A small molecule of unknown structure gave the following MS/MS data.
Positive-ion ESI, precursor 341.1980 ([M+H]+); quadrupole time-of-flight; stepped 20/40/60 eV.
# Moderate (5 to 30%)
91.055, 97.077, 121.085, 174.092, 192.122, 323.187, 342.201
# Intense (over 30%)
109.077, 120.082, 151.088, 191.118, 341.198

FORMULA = C19H24N4O2
SMILES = Cc1ccc(N2CCC(NC(=O)CCc3cnn(C)c3C)C2=O)cc1
NAME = 3-(1,5-dimethyl-1H-pyrazol-4-yl)-N-[1-(4-methylphenyl)-2-oxopyrrolidin-3-yl]propanamide
